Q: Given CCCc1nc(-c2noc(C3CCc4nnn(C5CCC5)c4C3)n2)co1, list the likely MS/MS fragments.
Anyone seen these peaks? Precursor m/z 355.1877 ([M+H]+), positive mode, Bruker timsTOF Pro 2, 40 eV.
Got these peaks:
strong (>30%): 152.083 [C7H10N3O+]
medium (5-30%): 83.024 [C3H3N2O+] 94.066 [C6H8N+] 106.066 122.072 [C6H8N3+] 134.072 [C7H8N3+] 137.072 148.113 150.067 [C7H8N3O+] 176.119 [C10H14N3+] 204.113 [C11H14N3O+]
weak (<5%): 67.055 77.039 91.055 122.061 178.062 [C8H8N3O2+]
